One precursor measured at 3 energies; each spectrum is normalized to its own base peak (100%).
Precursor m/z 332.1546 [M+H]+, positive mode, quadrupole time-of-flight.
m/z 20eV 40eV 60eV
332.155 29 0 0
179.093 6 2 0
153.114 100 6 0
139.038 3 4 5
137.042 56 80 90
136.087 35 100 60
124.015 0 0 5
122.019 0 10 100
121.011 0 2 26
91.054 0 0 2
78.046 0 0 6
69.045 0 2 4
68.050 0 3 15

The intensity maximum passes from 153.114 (C7H13N4+) at low energy to 122.019 (C7H6S+) at high energy.
1. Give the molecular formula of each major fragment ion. 153.114 C7H13N4+; 137.042 C8H9S+; 136.087 C7H10N3+; 122.019 C7H6S+; 121.011 C7H5S+; 68.050 C4H6N+
2. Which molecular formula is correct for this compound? C16H21N5OS
3. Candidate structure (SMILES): CSc1ccc(CNC(=O)NC2CCCn3nc(C)nc32)cc1
4. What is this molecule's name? 3-{2-methyl-5H,6H,7H,8H-[1,2,4]triazolo[1,5-a]pyridin-8-yl}-1-{[4-(methylsulfanyl)phenyl]methyl}urea
